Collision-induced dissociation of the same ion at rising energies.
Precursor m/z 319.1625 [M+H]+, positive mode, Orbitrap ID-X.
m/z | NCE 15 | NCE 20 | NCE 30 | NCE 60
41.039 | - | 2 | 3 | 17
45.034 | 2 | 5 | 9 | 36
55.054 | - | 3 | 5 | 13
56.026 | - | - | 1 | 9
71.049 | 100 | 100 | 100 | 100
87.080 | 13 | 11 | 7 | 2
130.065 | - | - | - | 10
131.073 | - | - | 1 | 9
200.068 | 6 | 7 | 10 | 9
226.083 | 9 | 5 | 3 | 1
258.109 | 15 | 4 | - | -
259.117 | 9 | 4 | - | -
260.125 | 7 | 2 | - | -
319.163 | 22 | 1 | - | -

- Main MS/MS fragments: 258.109 C13H15F3NO+; 200.068 C10H9F3N+; 87.080 C5H11O+; 71.049 C4H7O+; 55.054 C4H7+; 45.034 C2H5O+; 41.039 C3H5+
- Suggest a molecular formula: C15H21F3N2O2
- Class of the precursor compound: Benzenoids > Benzene and substituted derivatives > Trifluoromethylbenzenes
- Best-matching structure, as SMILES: COCCCCC(=NOCCN)c1ccc(C(F)(F)F)cc1
- Proposed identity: fluvoxamine
